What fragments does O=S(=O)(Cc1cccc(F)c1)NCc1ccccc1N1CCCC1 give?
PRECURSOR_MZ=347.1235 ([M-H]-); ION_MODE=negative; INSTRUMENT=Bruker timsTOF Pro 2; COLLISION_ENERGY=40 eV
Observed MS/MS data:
63.9620: 9
89.0392: 3
109.0467: 100
171.9992: 4
173.0092: 10
203.0690: 4
